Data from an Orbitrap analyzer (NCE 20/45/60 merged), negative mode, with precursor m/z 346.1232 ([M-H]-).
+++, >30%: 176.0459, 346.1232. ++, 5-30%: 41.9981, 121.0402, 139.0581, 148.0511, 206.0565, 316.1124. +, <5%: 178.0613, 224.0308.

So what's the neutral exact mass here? 347.1304. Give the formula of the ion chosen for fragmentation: C17H20N3O3S-. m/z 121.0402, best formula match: C6H5N2O-. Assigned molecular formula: C17H21N3O3S. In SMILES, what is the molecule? CS(=O)(=O)C1CCCN(C(=O)c2cnn(-c3ccccc3)c2)CC1. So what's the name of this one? 4-methanesulfonyl-1-(1-phenyl-1H-pyrazole-4-carbonyl)azepane.
